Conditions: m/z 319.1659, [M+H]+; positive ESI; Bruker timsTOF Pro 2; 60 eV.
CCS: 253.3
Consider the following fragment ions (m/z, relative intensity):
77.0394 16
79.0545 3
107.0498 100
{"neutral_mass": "318.1580", "formula": "C17H22N2O4", "diagnostic_ions": "107.0498 = hydroxybenzyl; 77.0394 = phenyl", "smiles": "CCCOc1ccc(CNC(=O)CCN2C(=O)CCC2=O)cc1"}
